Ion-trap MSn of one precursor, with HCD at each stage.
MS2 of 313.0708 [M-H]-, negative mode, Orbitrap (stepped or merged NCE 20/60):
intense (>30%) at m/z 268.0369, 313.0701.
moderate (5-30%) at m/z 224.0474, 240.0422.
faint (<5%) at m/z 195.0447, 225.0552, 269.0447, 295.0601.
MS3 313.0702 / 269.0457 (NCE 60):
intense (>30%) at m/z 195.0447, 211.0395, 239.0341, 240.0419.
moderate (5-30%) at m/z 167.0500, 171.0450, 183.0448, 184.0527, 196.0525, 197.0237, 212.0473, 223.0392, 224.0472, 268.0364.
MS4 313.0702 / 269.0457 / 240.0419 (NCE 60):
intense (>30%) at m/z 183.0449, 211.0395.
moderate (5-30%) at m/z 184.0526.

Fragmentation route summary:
C17H13O6-, minus C2H4O gives C15H9O5-, minus CHO gives C14H8O4-
Molecular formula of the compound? C17H14O6
State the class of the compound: Anthracenes / Anthraquinones
Which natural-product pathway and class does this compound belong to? Polyketides; Polycyclic aromatic polyketides
SMILES: CC(O)Cc1cc(O)c2c(c1)C(=O)c1cc(O)cc(O)c1C2=O
Name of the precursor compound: 1,3,8-trihydroxy-6-[(2S)-2-hydroxypropyl]anthracene-9,10-dione
Anyone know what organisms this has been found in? Penicillium restrictum, Penicillium oxalicum and others
